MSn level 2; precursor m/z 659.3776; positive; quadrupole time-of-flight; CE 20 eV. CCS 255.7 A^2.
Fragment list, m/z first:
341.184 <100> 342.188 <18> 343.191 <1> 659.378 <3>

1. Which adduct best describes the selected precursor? [2M+Na]+
2. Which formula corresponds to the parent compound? C18H26N2O3
3. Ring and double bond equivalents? 7
